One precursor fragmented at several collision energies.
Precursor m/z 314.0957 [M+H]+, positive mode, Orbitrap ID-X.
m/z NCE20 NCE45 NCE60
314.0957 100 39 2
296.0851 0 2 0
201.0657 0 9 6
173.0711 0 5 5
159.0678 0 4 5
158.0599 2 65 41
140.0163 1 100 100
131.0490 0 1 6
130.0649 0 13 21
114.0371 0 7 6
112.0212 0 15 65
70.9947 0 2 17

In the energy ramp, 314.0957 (C16H16N3O2S+) starts as the base peak and 140.0163 (C6H6NOS+) ends as it.
FORMULA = C16H15N3O2S
SMILES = Cc1nc(C)c(C(=O)NCc2ccc(-c3ccco3)nc2)s1
